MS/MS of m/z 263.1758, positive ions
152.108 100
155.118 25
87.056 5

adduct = [M+H]+
formula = C15H22N2O2
fragments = 155.118 C8H15N2O+; 152.108 C9H14NO+; 87.056 C3H7N2O+
groups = urea; benzene ring
smiles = Cc1cccc(OCCNC(=O)NC2CCCC2)c1
instrument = Bruker timsTOF Pro 2
collision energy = 20 eV
ccs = 169.1
